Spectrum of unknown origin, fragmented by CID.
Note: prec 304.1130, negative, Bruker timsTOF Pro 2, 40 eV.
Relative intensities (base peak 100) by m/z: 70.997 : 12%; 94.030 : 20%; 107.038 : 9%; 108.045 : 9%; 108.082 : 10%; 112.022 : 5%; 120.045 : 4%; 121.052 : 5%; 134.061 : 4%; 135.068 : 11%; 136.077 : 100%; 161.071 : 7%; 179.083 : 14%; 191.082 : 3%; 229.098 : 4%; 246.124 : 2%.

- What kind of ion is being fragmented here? [M-H]-
- Molecular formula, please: C15H19N3O2S
- What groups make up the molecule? amide; phenol; pyridine; thiazole
- Compound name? N-[(2,4-dimethyl-1,3-thiazol-5-yl)methyl]-2-hydroxy-6-(propan-2-yl)pyridine-4-carboxamide
- Translate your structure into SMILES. c1c(C(=O)NCc2sc(C)nc2C)cc(O)nc1C(C)C
